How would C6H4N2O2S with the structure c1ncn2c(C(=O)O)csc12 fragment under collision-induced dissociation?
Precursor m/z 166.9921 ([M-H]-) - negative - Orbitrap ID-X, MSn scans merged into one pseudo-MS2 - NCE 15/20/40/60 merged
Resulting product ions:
(123.0024 | 100) C5H3N2S-;
(121.9943 | 4) C5H2N2S-;
(95.9913 | 29);
(81.9755 | 32);
(70.9833 | 23);
(65.0143 | 39);
(57.9755 | 66);
(50.0034 | 7)
